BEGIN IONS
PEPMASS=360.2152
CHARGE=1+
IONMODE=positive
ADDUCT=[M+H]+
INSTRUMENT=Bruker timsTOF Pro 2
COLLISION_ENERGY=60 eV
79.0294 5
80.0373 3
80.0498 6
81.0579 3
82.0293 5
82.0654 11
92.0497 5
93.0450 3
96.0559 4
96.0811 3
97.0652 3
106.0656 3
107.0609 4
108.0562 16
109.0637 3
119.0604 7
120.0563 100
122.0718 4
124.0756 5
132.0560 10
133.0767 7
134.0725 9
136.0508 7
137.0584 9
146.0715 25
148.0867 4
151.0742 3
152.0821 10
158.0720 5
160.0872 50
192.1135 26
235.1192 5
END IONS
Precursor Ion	C17H26N7O2+
Formula	C17H25N7O2
Groups	amide, methoxy, pyrrolidine, pyrimidine
Smiles	COC1CC(CNC(=O)c2nnn(C(C)C)c2C)N(c2ccncn2)C1
